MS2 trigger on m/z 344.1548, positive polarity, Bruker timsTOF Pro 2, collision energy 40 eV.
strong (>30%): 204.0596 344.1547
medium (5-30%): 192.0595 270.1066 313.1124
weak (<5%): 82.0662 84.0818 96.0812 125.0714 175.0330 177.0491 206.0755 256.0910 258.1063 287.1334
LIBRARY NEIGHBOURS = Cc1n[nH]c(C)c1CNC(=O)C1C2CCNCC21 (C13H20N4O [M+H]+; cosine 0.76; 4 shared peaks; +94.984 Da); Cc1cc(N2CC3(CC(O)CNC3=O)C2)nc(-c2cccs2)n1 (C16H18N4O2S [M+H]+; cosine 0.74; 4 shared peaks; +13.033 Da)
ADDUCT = [M+H]+
NEUTRAL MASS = 343.1467
FORMULA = C17H21N5OS
FRAGMENTS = 313.1124 C16H17N4OS+; 287.1334 C15H19N4S+; 270.1066 C15H16N3S+; 204.0596 C10H10N3S+; 192.0595 C9H10N3S+; 175.0330 C9H7N2S+; 125.0714 C6H9N2O+
GROUPS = urea, piperidine, thiophene, pyrimidine
SMILES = Cc1cc(N2CCC3(CC2)CNC(=O)N3C)nc(-c2cccs2)n1
NAME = 1-methyl-8-[6-methyl-2-(thiophen-2-yl)pyrimidin-4-yl]-1,3,8-triazaspiro[4.5]decan-2-one
